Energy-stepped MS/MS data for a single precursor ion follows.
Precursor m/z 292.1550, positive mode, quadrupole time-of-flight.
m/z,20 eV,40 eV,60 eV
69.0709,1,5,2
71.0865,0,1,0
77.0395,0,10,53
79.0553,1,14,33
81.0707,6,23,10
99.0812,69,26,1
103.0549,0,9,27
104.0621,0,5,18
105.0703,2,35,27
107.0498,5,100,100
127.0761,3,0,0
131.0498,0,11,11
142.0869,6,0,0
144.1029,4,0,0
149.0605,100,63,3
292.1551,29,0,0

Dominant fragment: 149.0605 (C9H9O2+) at low energy, 107.0498 (C7H7O+) at high energy.
{"adduct": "[M+H]+", "fragments": "149.0605 C9H9O2+; 131.0498 C9H7O+; 107.0498 C7H7O+; 105.0703 C8H9+; 104.0621 C8H8+; 103.0549 C8H7+; 99.0812 C6H11O+; 81.0707 C6H9+", "formula": "C16H21NO4", "smiles": "C(=O)(NCc1ccc(CC(=O)O)cc1)C1(C)CCOCC1"}
